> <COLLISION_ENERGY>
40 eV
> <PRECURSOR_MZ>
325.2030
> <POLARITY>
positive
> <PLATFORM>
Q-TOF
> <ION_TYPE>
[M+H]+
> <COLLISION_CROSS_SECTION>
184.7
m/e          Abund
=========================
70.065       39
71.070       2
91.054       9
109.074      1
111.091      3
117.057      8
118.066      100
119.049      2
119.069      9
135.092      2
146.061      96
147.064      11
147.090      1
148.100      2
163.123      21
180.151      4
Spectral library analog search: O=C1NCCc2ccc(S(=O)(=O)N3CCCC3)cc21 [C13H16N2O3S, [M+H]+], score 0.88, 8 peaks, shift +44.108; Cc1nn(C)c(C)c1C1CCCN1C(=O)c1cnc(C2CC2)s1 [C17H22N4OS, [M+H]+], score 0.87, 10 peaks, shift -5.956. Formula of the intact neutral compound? C19H24N4O. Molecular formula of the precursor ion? C19H25N4O+. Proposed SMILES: Cc1nn(C)c(C)c1C1CCCN1C(=O)C1CC1c1cccnc1.
